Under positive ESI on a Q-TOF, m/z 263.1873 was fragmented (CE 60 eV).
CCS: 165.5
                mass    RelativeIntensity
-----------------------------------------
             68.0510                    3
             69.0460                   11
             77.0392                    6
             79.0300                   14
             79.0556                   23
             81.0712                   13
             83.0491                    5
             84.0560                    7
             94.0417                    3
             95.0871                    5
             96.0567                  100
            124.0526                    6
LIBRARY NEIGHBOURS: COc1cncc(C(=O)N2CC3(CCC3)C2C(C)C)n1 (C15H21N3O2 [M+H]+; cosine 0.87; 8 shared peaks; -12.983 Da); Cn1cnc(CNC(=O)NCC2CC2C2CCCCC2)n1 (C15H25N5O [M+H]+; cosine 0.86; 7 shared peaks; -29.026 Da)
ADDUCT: [M+H]+
NEUTRAL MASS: 262.1794
CANDIDATE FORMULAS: C11H23FN4O2 (-1.8 ppm), C14H22N4O (+2.5 ppm), C14H30S2 (+4.3 ppm); 7 CHNOPSFCl formulas within 10 ppm
FORMULA: C14H22N4O
FRAGMENTS: 96.0567 C4H6N3+, 81.0712 C6H9+, 79.0556 C6H7+, 79.0300 C4H3N2+, 69.0460 C3H5N2+
SMILES: C1CCC(C2CCCN2C(=O)Cn2nccc2N)C1
NAME: 2-(5-amino-1H-pyrazol-1-yl)-1-(2-cyclopentylpyrrolidin-1-yl)ethan-1-one
